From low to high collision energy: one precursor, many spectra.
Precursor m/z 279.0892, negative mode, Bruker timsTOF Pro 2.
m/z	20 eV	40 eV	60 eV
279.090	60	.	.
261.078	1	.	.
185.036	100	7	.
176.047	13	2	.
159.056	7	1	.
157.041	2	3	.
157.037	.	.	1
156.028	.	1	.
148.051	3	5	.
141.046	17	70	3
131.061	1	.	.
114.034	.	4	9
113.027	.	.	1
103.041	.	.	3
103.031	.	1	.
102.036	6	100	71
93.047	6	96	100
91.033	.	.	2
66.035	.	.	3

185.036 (C10H5N2O2-) dominates at low energy and 93.047 (C5H5N2-) at high energy.
{"adduct": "[M-H]-", "formula": "C15H12N4O2", "smiles": "N#Cc1ccc(C(=O)NCC(=O)Nc2cccnc2)cc1"}
